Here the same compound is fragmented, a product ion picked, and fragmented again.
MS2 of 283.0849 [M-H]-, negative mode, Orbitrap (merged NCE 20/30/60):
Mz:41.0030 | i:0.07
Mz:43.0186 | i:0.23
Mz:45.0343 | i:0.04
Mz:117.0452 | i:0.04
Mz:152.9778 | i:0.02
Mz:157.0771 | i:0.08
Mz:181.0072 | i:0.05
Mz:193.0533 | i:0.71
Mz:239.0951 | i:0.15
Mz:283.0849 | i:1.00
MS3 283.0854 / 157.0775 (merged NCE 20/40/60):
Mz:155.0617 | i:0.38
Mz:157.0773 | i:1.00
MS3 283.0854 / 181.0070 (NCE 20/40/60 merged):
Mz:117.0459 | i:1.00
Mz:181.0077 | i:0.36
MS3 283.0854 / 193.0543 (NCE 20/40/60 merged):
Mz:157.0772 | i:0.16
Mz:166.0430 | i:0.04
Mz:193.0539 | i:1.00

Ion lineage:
C13H16ClN2O3-, minus C3H7ClO3 gives C10H9N2-
C13H16ClN2O3-, minus C3H6O3 gives C10H10ClN2-
Q: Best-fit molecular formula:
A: C13H17ClN2O3
Q: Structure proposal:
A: CCOC1CCCN(c2ncc(C(=O)O)cc2Cl)C1
